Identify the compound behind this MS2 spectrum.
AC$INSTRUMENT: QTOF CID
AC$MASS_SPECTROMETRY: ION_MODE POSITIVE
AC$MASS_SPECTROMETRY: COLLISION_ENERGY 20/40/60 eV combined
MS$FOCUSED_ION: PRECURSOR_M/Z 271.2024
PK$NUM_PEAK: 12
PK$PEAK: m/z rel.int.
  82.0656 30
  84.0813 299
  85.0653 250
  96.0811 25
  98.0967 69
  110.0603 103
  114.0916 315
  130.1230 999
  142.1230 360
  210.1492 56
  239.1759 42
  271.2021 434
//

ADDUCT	[M+H]+
FRAGMENTS	210.1492 C12H20NO2+, 142.1230 C8H16NO+, 130.1230 C7H16NO+, 114.0916 C6H12NO+, 110.0603 C6H8NO+, 98.0967 C6H12N+, 85.0653 C5H9O+, 84.0813 C5H10N+
DIAGNOSTIC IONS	84.0813 = tetrahydropyridinium (piperidine type)
FORMULA	C14H26N2O3
RDBE	3
GROUPS	amide, methoxy, secondary amine, piperidine
SMILES	CCOC1CCCN(C(=O)C2(OC)CCNCC2)C1
